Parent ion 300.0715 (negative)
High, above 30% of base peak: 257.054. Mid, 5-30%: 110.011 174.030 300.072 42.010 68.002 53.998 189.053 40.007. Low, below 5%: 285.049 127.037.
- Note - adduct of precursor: [M-H]-
- Formulas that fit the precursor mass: C11H10F3N5O2 (+0.4 ppm), C11H18F3NOS2 (+1.9 ppm), C15H18Cl2FN (-4.2 ppm); 22 CHNOPSFCl formulas within 5 ppm
- So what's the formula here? C11H10F3N5O2
- Which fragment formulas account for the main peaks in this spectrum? 189.053 C9H8F3O-; 174.030 C8H5F3O-; 110.011 C2N5O-
- Structure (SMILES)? COC(C(=O)Nc1nn[nH]n1)c1ccccc1C(F)(F)F
- Instrument: Orbitrap ID-X, MSn scans merged into one pseudo-MS2
- Which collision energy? NCE 20/30/40/60 merged
